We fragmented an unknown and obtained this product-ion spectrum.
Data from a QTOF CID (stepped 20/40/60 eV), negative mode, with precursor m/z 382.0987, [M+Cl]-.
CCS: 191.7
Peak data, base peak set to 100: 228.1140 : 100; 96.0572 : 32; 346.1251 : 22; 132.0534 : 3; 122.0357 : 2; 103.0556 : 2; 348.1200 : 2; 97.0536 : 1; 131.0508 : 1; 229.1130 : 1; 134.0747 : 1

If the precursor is [M+Cl]-, then M = 382.0987 - 34.9694 = 347.1293 Da.
72 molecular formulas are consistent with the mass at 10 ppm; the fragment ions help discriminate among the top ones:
C17H21N3O3S -3.1 ppm, 99%
C17H18FN3O4 +3.4 ppm, 99%
C13H17N9OS +4.7 ppm, 99%
NOTE: C17H21N3O3S and C17H18FN3O4 tie on coverage -> reporting C17H21N3O3S (-3.1 ppm, RDBE 9)
Observed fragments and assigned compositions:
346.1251 C17H20N3O3S-, loss of hydrogen chloride (ClH)
228.1140 C13H14N3O-, loss of C4H7ClO2S
96.0572 C4H6N3-, loss of C13H15ClO3S
Here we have N-[1-(1,1-dioxo-1lambda6-thiolan-3-yl)-3-methyl-1H-pyrazol-5-yl]-3-phenylpropanamide, C17H21N3O3S, whose SMILES is Cc1cc(NC(=O)CCc2ccccc2)n(C2CCS(=O)(=O)C2)n1.
Chiral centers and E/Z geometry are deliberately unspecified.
